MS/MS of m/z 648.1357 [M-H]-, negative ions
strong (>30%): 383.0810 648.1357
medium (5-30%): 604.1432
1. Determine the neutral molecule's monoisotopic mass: 649.1443
2. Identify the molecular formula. C31H25F2N5O7S
3. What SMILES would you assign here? COc1ncc(-c2ccc3c(Nc4cc(Oc5cc(F)cc(F)c5)cc(C(=O)O)c4)c(S(=O)(=O)NC4CC4)cnc3c2)c(OC)n1
4. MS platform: Orbitrap ID-X
5. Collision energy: NCE 20
